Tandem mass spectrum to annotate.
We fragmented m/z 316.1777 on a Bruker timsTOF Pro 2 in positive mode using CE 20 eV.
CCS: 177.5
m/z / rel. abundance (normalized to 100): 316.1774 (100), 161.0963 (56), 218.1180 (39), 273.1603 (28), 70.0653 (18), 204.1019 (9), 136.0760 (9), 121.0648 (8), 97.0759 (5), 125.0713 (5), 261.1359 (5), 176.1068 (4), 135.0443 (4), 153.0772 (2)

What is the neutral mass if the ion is [M+H]+? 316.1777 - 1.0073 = 315.1704 Da.
Even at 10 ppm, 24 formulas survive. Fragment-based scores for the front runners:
C13H22FN5O3 -0.8 ppm, 75%
C14H26N3O3P -2.4 ppm, 75%
C16H21N5O2 +2.9 ppm, 100%
C11H22ClN9 +5.6 ppm, 100%
NOTE: C16H21N5O2 and C11H22ClN9 tie on coverage -> reporting C16H21N5O2 (+2.9 ppm, RDBE 9)
Taking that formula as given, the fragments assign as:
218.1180 C13H16NO2+, loss of C3H6N4
204.1019 C12H14NO2+, loss of C4H8N4
161.0963 C11H13O+, loss of C5H9N5O
136.0760 C8H10NO+, loss of C8H12N4O
70.0653 C4H8N+, loss of C12H14N4O2; pyrrolinium (proline/pyrrolidine immonium)
The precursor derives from 2-(5-ethyl-1H-1,2,3,4-tetrazol-1-yl)-1-[2-(4-methoxyphenyl)pyrrolidin-1-yl]ethan-1-one (C16H21N5O2), SMILES CCc1nnnn1CC(=O)N1CCCC1c1ccc(OC)cc1.
